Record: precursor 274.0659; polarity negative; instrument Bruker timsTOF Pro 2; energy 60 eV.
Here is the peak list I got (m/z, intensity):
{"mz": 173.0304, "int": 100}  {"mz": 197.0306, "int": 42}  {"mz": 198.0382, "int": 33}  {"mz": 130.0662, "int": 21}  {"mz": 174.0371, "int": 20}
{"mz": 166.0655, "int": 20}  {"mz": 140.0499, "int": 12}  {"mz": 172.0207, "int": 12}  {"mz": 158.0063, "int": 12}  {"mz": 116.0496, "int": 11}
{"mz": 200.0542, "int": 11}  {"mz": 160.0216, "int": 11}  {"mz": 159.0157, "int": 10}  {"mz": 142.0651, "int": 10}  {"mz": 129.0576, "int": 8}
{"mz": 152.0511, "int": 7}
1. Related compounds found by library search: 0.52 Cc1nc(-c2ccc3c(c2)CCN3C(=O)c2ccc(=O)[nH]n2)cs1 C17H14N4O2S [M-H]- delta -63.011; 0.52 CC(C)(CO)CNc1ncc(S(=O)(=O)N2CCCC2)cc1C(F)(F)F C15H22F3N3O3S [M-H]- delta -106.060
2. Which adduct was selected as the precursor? [M-H]-
3. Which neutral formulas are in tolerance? C13H13N3O2S (+1.2 ppm), C10H12ClF2N5 (-6.4 ppm), C9H13N3O7 (-7.9 ppm), C9H19ClFNO3S (-9.6 ppm); 35 CHNOPSFCl formulas within 10 ppm
4. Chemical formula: C13H13N3O2S
5. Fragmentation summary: 130.0662 C9H8N-, 129.0576 C9H7N-, 116.0496 C8H6N-
6. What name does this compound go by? 1-[(1,2,3-thiadiazol-5-yl)methyl]-1,2,3,4-tetrahydroquinoline-5-carboxylic acid
7. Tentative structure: O=C(O)c1cccc2c1CCCN2Cc1cnns1
